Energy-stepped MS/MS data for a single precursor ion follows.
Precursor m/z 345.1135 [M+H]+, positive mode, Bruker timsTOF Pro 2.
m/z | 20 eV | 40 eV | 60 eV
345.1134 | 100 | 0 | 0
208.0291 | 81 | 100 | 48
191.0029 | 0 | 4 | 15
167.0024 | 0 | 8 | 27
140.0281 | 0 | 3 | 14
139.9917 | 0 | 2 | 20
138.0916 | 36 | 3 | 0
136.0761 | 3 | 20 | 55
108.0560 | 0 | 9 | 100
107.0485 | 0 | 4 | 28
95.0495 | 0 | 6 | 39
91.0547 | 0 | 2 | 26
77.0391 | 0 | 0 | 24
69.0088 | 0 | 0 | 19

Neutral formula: C15H16N6O2S
What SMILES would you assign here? Cc1[nH]ncc1-c1nnc(NC(=O)N2CCCc3occc3C2)s1
Give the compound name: N-[5-(5-methyl-1H-pyrazol-4-yl)-1,3,4-thiadiazol-2-yl]-4H,5H,6H,7H,8H-furo[3,2-c]azepine-5-carboxamide
